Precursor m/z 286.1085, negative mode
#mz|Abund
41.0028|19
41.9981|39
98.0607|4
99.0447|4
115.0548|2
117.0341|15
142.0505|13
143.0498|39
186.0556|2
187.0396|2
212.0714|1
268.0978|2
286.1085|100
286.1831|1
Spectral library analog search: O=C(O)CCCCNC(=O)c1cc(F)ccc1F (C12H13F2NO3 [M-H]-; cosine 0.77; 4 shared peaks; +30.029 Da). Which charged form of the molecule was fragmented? [M-H]-. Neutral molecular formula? C16H17NO4. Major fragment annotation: 143.0498 C10H7O-; 142.0505 C6H8NO3-; 99.0447 C5H7O2-; 98.0607 C5H8NO-; 41.9981 CNO-; 41.0028 C2HO-. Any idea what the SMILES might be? O=C(O)CCCCNC(=O)c1occc1-c1ccccc1. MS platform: Orbitrap ID-X. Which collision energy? merged NCE 20/30/60.
